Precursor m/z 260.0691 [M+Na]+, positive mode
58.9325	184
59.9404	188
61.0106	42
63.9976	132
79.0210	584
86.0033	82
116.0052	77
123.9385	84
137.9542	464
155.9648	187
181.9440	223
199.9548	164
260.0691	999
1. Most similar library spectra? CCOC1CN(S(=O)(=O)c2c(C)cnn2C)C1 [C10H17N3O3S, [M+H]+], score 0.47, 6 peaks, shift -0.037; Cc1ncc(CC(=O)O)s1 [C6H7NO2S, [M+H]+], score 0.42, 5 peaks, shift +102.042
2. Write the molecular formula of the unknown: C12H12FNO3
3. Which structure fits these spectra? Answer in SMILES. N(C(=O)c1cc(C)ccc1F)C1(C(=O)O)CC1
4. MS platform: Orbitrap ID-X, MSn scans merged into one pseudo-MS2
5. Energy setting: stepped or merged NCE 20/30/40/60
